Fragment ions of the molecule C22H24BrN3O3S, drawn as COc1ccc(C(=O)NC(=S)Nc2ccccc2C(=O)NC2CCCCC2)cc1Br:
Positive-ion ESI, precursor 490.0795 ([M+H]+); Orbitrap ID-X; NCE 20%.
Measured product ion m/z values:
m/z 100.112 [18](C6H14N+) 212.955 [100](C8H6BrO2+) 219.149 [3](C13H19N2O+) 390.975 [36](C16H12BrN2O3S+)
